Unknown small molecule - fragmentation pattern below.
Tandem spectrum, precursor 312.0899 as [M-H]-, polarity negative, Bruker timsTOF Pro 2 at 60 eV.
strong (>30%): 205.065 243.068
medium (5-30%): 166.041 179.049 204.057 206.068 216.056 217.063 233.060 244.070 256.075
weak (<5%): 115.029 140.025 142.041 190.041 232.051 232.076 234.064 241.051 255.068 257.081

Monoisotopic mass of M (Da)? 313.0964. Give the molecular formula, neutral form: C18H11N5O. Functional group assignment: nitrile; benzene ring; imidazole. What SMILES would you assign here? N#Cc1ccc2[nH]c(-c3ccc(Oc4cnccn4)cc3)nc2c1.
